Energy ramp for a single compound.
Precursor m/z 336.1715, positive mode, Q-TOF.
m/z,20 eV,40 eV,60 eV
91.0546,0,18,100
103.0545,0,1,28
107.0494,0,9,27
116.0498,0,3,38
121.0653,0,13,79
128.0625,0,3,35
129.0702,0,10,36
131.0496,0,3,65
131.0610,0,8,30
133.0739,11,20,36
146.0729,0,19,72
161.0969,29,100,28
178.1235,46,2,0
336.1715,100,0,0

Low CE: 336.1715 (C20H22N3O2+) most intense. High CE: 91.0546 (C7H7+) most intense.
State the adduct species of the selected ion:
[M+H]+
Annotate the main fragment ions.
178.1235 C11H16NO+; 161.0969 C11H13O+; 146.0729 C8H8N3+; 131.0610 C8H7N2+; 131.0496 C9H7O+; 129.0702 C10H9+; 128.0625 C10H8+; 121.0653 C8H9O+
Formula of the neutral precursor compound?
C20H21N3O2
Which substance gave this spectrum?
N-(1H-indol-5-yl)-2-(3-methoxyphenyl)pyrrolidine-1-carboxamide
Give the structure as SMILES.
COc1cccc(C2CCCN2C(=O)Nc2ccc3[nH]ccc3c2)c1
